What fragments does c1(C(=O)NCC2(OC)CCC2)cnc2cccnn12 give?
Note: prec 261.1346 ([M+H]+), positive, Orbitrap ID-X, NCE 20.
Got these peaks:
120.056	101
146.035	82
164.045	30
229.109	113
261.135	999
